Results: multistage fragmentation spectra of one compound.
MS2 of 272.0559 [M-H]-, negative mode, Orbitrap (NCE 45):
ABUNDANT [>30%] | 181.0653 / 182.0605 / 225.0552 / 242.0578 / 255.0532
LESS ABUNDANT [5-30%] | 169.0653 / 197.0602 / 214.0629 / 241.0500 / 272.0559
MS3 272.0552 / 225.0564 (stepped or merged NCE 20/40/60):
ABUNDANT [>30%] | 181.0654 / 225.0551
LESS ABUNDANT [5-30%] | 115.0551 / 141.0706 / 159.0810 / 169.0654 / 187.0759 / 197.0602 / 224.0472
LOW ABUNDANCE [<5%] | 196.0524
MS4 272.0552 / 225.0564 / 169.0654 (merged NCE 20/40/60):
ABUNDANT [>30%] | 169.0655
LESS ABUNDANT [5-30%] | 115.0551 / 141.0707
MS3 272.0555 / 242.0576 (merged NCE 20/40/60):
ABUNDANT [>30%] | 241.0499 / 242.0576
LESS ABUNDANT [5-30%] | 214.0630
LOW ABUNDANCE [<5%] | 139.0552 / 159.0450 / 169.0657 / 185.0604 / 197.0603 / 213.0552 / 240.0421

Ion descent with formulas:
C14H10NO5-, minus HNO2 gives C14H9O3-, minus C2O2 gives C12H9O-
C14H10NO5-, minus NO gives C14H10O4-
{"formula": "C14H11NO5", "class": "Benzophenones", "smiles": "Cc1ccc(C(=O)c2cc(O)c(O)c([N+](=O)[O-])c2)cc1", "name": "Tolcapone"}
